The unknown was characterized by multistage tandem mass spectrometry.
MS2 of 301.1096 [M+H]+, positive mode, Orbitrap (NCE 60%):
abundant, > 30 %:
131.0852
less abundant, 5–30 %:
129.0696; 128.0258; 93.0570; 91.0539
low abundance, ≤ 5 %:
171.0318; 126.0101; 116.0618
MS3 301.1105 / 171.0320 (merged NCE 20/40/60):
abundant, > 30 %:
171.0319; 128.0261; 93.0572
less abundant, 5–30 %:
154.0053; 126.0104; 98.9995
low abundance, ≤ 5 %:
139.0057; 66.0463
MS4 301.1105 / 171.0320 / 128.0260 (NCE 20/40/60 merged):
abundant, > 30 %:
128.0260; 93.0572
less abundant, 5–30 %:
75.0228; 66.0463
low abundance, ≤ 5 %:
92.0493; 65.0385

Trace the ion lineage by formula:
C17H18ClN2O+, minus C10H10 gives C7H8ClN2O+, minus CHNO gives C6H7ClN+
{"formula": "C17H17ClN2O", "smiles": "c1cc(NC(=O)NC2CCCc3ccccc32)ccc1Cl"}
